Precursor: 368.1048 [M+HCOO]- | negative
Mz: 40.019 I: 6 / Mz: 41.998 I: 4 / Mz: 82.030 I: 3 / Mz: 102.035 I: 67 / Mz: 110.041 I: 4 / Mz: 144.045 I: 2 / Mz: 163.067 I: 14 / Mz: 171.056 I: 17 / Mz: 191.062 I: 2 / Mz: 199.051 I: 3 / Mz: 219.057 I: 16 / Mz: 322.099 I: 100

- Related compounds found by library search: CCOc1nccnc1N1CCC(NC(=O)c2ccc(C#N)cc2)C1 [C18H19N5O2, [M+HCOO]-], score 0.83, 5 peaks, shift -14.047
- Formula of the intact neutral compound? C18H14FN3O2
- Substructure-indicative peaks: 41.998 = cyanate
- Propose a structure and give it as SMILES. N#Cc1ccc(C(=O)NC2CCN(c3ccc(F)cc3)C2=O)cc1
- Instrument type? Orbitrap ID-X, MSn scans merged into one pseudo-MS2
- Energy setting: merged NCE 15/20/40/60
